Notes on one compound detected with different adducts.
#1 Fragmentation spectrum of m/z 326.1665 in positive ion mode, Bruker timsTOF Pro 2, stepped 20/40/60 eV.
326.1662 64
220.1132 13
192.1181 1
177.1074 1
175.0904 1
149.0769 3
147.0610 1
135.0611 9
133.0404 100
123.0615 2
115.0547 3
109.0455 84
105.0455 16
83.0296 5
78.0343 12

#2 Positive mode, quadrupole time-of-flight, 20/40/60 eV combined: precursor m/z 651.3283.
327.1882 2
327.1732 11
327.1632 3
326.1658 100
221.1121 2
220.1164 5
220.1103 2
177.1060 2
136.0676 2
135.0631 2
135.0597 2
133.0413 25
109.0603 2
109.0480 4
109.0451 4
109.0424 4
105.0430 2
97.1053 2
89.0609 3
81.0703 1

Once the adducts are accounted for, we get 325.1592 from 326.1665 as [M+H]+, 325.1605 from 651.3283 as [2M+H]+.
- Neutral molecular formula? C19H20FN3O
- Major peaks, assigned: from the [2M+H]+ precursor, 326.1658 C19H21FN3O+, 109.0451 C7H6F+
- In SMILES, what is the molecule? C1(Cc2ccc(F)cc2)CCN(C(=O)c2cc(C#N)cn2C)CC1
- Substance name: 5-{4-[(4-fluorophenyl)methyl]piperidine-1-carbonyl}-1-methyl-1H-pyrrole-3-carbonitrile
